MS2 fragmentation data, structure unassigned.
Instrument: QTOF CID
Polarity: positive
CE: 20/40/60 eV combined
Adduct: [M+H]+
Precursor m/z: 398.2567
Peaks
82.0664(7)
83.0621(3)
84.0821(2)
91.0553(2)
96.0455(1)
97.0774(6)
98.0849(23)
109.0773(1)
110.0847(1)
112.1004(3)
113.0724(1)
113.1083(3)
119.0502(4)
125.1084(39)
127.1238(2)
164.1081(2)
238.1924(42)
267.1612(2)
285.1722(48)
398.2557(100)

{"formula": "C22H31N5O2", "smiles": "Cc1ccccc1-c1nc(CN2CCN(C(C)C(=O)NC3CCCC3)CC2)no1"}
